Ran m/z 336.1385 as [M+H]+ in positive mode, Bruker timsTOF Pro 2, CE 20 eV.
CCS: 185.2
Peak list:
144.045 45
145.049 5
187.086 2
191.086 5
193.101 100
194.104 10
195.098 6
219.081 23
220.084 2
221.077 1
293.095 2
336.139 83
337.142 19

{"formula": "C16H21N3O3S", "smiles": "CS(=O)(=O)CCN1CCN(C(=O)c2cc3ccccc3[nH]2)CC1"}
